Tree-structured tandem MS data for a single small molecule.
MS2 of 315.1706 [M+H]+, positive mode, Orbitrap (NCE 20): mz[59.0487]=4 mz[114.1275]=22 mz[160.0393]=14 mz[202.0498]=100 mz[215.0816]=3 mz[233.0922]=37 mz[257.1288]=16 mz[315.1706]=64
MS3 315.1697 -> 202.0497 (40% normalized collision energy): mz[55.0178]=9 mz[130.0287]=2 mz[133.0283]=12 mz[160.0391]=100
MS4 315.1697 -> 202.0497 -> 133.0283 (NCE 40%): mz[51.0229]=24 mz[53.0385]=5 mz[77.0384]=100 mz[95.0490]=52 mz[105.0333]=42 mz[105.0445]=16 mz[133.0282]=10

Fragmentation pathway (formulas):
C18H23N2O3+ -(C7H15N)-> C11H8NO3+ -(C3H3NO)-> C8H5O2+
1. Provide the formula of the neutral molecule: C18H22N2O3
2. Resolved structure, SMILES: CN(C(=O)CCN1C(=O)c2ccccc2C1=O)C1CCCCC1
